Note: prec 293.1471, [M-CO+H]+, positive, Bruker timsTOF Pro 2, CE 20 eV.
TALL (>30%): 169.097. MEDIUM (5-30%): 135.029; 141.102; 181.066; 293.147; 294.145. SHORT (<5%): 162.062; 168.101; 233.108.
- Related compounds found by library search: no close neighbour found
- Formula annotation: C14H19F3N2O3
- Give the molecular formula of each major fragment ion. 169.097 C8H13N2O2+, 141.102 C7H13N2O+, 135.029 C5H4F3N+
- What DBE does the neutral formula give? 5
- Predicted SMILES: CC1CN(C2CC(=O)N(CC(F)(F)F)C2=O)CC(C2CC2)O1
